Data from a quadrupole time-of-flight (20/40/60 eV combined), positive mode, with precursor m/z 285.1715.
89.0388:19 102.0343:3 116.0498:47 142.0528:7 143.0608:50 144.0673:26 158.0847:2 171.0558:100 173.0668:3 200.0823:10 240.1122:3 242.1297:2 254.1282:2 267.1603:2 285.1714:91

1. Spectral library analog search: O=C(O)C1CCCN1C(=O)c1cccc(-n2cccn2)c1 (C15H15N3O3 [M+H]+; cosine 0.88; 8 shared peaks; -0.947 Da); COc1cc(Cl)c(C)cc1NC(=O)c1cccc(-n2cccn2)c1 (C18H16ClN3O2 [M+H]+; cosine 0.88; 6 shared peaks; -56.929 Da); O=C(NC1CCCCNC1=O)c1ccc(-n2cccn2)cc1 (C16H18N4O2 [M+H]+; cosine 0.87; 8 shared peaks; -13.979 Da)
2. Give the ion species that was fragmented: [M+H]+
3. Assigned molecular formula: C16H20N4O
4. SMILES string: CNCC1CCN(C(=O)c2ccc(-n3ccnc3)cc2)C1
5. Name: ({1-[4-(1H-imidazol-1-yl)benzoyl]pyrrolidin-3-yl}methyl)(methyl)amine
